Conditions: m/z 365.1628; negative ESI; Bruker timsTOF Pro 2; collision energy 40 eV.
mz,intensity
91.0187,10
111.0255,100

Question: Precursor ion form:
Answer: [M+HCOO]-
Question: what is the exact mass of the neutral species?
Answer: 320.1649
Question: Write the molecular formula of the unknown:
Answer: C16H21FN4O2
Question: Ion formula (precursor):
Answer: C17H22FN4O4-
Question: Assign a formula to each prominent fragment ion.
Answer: 111.0255 C6H4FO-; 91.0187 C6H3O-
Question: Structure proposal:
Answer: CC(COc1ccccc1F)NC(=O)NC(C)c1cnn(C)c1
